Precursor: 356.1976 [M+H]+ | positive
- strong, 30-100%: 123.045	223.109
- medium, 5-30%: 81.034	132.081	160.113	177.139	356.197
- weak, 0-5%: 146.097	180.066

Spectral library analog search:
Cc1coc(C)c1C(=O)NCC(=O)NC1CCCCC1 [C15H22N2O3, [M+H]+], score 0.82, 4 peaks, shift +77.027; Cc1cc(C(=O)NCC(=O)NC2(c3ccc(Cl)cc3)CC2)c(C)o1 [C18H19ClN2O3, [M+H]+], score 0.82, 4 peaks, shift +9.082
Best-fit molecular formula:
C20H25N3O3
Fragmentation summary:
223.109 C11H15N2O3+; 177.139 C11H17N2+; 160.113 C11H14N+; 132.081 C9H10N+; 123.045 C7H7O2+
Structure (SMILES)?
Cc1cc(C(=O)NCC(=O)NCCN2CCCc3ccccc32)c(C)o1
Q: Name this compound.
2-[(2,5-dimethylfuran-3-yl)formamido]-N-[2-(1,2,3,4-tetrahydroquinolin-1-yl)ethyl]acetamide
Instrument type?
Bruker timsTOF Pro 2
Which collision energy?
stepped 20/40/60 eV
Collision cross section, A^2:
185.1
